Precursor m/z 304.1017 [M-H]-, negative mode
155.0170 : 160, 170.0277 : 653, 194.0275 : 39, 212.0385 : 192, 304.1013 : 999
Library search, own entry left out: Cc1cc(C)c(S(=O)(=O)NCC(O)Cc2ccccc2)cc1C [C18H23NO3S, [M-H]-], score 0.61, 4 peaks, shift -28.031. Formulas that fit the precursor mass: C16H19NO3S (+1.4 ppm), C10H22Cl2FN3O2 (+5.5 ppm), C8H16ClN9O2 (-8.4 ppm); 38 CHNOPSFCl formulas within 10 ppm. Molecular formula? C16H19NO3S. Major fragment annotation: 212.0385 C9H10NO3S-, 194.0275 C9H8NO2S-, 170.0277 C7H8NO2S-, 155.0170 C7H7O2S-. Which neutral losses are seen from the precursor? C7H8 (toluene) to 212.0385. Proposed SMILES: c1(CC(CO)NS(=O)(=O)c2ccccc2C)ccccc1. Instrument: Bruker timsTOF Pro 2. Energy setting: 20 eV. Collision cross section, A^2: 168.1.
